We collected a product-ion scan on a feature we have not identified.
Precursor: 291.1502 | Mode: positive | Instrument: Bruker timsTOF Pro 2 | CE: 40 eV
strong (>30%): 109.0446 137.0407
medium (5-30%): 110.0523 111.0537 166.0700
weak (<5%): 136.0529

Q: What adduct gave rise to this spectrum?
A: [M+H]+
Q: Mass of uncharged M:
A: 290.1431
Q: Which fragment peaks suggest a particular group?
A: 109.0446 = fluorobenzyl
Q: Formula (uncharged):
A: C16H19FN2O2
Q: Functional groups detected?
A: amide; lactam; benzene ring; piperidine; aryl fluoride
Q: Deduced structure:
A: c1c(F)ccc(C)c1C(=O)N1CCCC2C(=O)N(C)CC21
